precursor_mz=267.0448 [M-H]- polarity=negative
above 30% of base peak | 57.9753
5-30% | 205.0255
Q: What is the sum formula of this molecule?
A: C11H12N2O4S
Q: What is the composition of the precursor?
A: C11H11N2O4S-
Q: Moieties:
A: methoxy, benzene ring
Q: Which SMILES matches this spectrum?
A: COc1cc(-c2n[nH]c(=S)o2)cc(OC)c1OC
Q: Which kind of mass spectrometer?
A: Orbitrap ID-X
Q: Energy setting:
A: NCE 60
